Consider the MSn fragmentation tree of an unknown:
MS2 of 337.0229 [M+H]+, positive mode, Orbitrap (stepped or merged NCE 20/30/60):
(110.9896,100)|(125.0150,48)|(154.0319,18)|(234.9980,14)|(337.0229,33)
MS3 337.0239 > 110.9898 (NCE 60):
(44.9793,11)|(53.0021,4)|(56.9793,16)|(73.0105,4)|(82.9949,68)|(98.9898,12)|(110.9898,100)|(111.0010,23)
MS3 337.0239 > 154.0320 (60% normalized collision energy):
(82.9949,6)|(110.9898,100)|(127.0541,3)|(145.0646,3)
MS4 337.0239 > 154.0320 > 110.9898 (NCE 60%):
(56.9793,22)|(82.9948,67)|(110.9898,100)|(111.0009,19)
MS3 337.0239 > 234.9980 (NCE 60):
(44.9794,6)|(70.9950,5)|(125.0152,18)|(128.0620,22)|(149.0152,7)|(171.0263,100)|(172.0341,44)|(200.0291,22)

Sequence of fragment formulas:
C15H14ClN2OS2+ -(C10H11ClN2S)-> C5H3OS+
C15H14ClN2OS2+ -(C8H6ClNS)-> C7H8NOS+ -(C2H5N)-> C5H3OS+
Q: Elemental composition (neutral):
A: C15H13ClN2OS2
Q: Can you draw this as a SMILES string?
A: O=C(c1cccs1)N1CCN=C1SCc1ccccc1Cl
